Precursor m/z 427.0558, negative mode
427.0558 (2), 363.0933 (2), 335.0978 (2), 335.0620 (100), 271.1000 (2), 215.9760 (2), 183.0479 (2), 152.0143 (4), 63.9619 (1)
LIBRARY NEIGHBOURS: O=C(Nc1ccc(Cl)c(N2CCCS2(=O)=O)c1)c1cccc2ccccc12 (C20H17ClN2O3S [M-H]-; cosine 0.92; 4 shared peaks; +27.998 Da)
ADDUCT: [M-H]-
FORMULA: C18H21ClN2O4S2
SMILES: Cc1cc(C)c(S(=O)(=O)Nc2ccc(Cl)c(N3CCCS3(=O)=O)c2)c(C)c1
INSTRUMENT: Orbitrap ID-X
COLLISION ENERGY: NCE 45
